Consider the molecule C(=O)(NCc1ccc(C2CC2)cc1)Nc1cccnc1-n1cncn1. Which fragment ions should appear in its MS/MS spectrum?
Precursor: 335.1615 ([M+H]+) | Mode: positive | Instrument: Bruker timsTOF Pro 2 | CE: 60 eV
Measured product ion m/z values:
- high [>30%]: 91.0302 [C5H3N2+] 91.0553 [C7H7+] 93.0457 [C5H5N2+] 115.0551 [C9H7+] 116.0630 [C9H8+] 119.0251 [C6H3N2O+] 135.0677 161.0468
- mid [5-30%]: 108.0566 [C5H6N3+] 129.0704 [C10H9+] 131.0863 [C10H11+] 133.0518
CCS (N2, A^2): 173.6
